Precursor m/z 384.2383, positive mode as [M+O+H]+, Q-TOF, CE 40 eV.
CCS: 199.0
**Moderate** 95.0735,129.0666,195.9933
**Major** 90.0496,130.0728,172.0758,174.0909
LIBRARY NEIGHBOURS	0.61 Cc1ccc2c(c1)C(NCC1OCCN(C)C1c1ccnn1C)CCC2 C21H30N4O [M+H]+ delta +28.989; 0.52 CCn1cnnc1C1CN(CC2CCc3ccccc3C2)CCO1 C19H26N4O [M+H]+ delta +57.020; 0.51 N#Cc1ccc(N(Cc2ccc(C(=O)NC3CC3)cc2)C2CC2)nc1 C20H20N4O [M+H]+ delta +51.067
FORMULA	C21H29N5O
SMILES	CC(C)(C)n1cc(CN(Cc2ccc(C(=O)NC3CC3)cc2)C2CC2)nn1
